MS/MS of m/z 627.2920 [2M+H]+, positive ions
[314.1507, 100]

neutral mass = 313.1426
formula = C17H19N3O3
fragments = 314.1507 C17H20N3O3+
instrument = Bruker timsTOF Pro 2
collision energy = 20 eV
ccs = 247.6
